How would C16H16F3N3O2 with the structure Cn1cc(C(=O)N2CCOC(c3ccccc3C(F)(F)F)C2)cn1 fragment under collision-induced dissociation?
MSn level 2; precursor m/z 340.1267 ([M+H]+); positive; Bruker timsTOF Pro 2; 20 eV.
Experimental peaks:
109.0403	100
153.0665	11
172.0764	6
214.0843	4
253.0952	7
300.1152	2
320.1207	4
340.1274	68
